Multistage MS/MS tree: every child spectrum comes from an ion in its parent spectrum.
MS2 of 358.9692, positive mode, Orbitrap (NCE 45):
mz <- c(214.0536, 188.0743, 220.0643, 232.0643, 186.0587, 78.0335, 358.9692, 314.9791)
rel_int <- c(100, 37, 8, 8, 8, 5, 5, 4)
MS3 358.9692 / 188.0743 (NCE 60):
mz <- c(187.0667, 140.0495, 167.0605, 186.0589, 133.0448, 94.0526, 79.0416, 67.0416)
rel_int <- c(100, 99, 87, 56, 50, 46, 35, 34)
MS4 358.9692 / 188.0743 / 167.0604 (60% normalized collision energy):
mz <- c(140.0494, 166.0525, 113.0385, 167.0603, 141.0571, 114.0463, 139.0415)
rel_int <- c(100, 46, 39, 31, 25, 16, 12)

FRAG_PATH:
C12H9FIN2O2+, minus CIO2 gives C11H9FN2+, minus FH2 gives C11H7N2+
- Which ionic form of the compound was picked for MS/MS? [M+H]+
- Empirical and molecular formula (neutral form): C12H8FIN2O2
- Deduced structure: O=C(O)c1ccncc1Nc1ccc(I)cc1F
